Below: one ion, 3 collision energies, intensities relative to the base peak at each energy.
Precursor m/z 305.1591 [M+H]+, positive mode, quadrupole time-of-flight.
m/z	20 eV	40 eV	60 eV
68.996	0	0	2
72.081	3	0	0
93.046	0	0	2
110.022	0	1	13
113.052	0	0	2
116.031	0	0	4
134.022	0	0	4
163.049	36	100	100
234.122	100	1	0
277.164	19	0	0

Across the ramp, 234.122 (C10H15F3N3+) is the base peak at the low end and 163.049 (C6H6F3N2+) at the high end.
{"formula": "C13H19F3N4O", "smiles": "FC(F)(F)c1cc(CN2CCCNC(=O)C2CC)n(C)n1"}
